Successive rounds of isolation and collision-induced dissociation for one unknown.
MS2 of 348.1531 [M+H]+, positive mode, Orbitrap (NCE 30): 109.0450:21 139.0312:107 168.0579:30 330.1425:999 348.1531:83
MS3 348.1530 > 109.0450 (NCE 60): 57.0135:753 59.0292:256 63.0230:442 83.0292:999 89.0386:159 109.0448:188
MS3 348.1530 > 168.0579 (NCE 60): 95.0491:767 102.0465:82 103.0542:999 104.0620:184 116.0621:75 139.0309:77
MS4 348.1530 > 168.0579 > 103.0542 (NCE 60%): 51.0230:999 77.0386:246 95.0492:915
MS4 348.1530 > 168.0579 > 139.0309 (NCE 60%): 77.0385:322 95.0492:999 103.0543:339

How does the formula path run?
C20H24ClFNO+ -(C13H18ClNO)-> C7H6F+
C20H24ClFNO+ -(C11H13FO)-> C9H11ClN+ -(CH4ClN)-> C8H7+
C20H24ClFNO+ -(C11H13FO)-> C9H11ClN+ -(CH3N)-> C8H8Cl+
formula: C20H23ClFNO
class: Benzylpiperidines
smiles: OC(CN1CCC(Cc2ccc(F)cc2)CC1)c1ccc(Cl)cc1
name: Eliprodil
